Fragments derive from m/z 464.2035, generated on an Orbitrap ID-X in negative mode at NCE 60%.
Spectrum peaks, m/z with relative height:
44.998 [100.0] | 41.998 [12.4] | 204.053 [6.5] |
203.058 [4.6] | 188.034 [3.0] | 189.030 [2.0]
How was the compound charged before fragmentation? [M+HCOO]-. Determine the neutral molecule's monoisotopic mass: 419.2056. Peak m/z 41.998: CNO-. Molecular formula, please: C21H29N3O6. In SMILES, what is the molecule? CCOC(=O)C1CCN(C(=O)NC2CC(=O)N(c3ccc(OC)c(OC)c3)C2)CC1.
